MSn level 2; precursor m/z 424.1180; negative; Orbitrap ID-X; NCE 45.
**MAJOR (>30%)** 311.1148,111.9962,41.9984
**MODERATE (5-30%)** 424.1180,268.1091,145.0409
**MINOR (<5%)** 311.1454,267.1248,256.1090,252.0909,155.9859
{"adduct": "[M-H]-", "formula": "C21H20ClN5O3", "smiles": "O=C(NCC1CCCN(C(=O)c2n[nH]c3ccccc3c2=O)C1)c1ccncc1Cl"}
